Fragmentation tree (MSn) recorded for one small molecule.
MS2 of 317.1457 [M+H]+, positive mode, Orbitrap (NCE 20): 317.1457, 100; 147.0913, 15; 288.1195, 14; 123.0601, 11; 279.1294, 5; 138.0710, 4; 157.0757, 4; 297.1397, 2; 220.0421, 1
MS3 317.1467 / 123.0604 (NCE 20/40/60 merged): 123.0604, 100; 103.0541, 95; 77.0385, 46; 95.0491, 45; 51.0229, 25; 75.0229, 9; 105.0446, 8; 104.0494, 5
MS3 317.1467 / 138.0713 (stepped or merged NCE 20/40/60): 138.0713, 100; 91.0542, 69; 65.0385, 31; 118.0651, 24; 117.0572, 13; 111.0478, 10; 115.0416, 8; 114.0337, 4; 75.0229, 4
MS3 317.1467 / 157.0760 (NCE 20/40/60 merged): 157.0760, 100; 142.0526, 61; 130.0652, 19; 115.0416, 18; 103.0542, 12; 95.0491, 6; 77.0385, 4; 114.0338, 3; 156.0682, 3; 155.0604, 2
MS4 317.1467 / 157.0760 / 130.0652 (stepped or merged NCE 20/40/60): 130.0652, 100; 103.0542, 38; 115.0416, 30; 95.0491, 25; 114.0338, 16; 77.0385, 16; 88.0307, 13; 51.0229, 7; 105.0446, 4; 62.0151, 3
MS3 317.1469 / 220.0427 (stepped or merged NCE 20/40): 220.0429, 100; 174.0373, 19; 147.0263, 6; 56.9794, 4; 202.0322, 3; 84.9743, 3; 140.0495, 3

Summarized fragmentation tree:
C18H19F2N2O+, minus C10H11FN2O gives C8H8F+
C18H19F2N2O+, minus C10H10FNO gives C8H9FN+
C18H19F2N2O+, minus C8H10F2O gives C10H9N2+, minus CHN gives C9H8N+
Formula	C18H18F2N2O
Smiles	CC(C(=O)Nc1ccc2c(c1F)CCNC2)c1ccccc1F
